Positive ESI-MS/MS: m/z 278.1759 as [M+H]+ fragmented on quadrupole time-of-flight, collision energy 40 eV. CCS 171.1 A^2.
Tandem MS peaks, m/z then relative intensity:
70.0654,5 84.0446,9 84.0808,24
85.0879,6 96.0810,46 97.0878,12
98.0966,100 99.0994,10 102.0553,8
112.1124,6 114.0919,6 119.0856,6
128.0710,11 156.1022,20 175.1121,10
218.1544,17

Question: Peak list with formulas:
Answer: 218.1544 C14H20NO+; 175.1121 C12H15O+; 156.1022 C8H14NO2+; 128.0710 C6H10NO2+; 98.0966 C6H12N+; 96.0810 C6H10N+; 84.0808 C5H10N+; 84.0446 C4H6NO+
Question: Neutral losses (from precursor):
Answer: C2H4O2 (acetic acid) to 218.1544
Question: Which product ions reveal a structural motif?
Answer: 84.0808 = tetrahydropyridinium (piperidine type)
Question: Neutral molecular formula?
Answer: C16H23NO3
Question: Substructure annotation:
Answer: carboxylic acid, tertiary amine, benzene ring, piperidine
Question: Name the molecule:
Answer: 3-[4-(2,5-dimethylphenoxy)piperidin-1-yl]propanoic acid
Question: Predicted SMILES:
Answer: C(CN1CCC(Oc2cc(C)ccc2C)CC1)C(=O)O
